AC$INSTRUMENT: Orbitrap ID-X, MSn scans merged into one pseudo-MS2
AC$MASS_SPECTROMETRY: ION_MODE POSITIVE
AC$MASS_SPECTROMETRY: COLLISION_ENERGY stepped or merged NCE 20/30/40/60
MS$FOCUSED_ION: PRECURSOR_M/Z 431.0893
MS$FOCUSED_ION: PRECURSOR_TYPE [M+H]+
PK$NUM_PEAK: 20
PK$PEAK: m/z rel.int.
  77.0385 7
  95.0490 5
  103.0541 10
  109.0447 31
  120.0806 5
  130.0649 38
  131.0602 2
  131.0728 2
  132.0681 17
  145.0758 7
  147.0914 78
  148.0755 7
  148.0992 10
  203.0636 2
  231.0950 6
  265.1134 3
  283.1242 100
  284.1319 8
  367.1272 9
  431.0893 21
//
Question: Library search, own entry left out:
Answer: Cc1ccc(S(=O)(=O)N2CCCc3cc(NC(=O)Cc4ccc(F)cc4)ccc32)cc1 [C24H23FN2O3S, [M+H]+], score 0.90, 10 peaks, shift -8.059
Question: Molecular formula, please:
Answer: C21H19FN2O3S2
Question: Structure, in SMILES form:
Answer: O=C(Cc1ccc(F)cc1)Nc1ccc2c(c1)N(S(=O)(=O)c1cccs1)CCC2
